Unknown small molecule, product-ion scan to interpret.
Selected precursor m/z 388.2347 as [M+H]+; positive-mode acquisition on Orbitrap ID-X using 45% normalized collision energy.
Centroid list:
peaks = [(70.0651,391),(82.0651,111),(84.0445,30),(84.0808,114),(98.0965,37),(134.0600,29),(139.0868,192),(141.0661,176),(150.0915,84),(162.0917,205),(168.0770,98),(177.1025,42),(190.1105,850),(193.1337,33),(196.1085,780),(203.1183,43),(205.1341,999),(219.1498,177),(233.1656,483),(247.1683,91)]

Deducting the [M+H]+ adduct from the precursor gives 388.2347 - 1.0073 = 387.2274 Da.
Neutral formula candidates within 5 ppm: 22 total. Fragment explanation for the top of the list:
C20H29N5O3 +1.0 ppm, 100%
C17H30FN5O4 -2.0 ppm, 99%
C18H34N3O4P -3.3 ppm, 99%
C14H30N9O2P +3.7 ppm, 100%
Result: C20H29N5O3 (+1.0 ppm, RDBE 9). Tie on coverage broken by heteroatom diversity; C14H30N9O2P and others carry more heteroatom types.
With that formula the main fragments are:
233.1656 C14H21N2O+, loss of C6H9N3O2
219.1498 C13H19N2O+, loss of C7H11N3O2
205.1341 C12H17N2O+, loss of C8H13N3O2
196.1085 C9H14N3O2+, loss of C11H16N2O
190.1105 C11H14N2O+, loss of C9H16N3O2
162.0917 C10H12NO+, loss of C10H18N4O2
141.0661 C6H9N2O2+, loss of C14H21N3O
84.0808 C5H10N+, loss of C15H20N4O3
70.0651 C4H8N+, loss of C16H22N4O3
Cleavage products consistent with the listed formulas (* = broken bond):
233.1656 *CCCN1CCN(c2ccccc2OC)CC1
219.1498 *CCN1CCN(c2ccccc2OC)CC1
205.1341 *CN1CCN(c2ccccc2OC)CC1
196.1085 *CCCNc1cc(=O)n(C)c(=O)n1C
Here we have urapidil, C20H29N5O3, whose SMILES is COc1ccccc1N1CCN(CCCNc2cc(=O)n(C)c(=O)n2C)CC1.
